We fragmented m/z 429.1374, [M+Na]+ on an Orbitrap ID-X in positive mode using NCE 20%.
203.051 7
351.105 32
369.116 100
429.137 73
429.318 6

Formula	C17H26O11
Precursor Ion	C17H26NaO11+
Fragments	369.116 C15H22NaO9+; 351.105 C15H20NaO8+
Class	Terpene glycosides
Np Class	Terpenoids > Monoterpenoids
Smiles	CC(=O)OC1(C)CC(O)C2(O)C=COC(OC3OC(CO)C(O)C(O)C3O)C12
Name	8-O-Acetylharpagide
Main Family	Lamiaceae
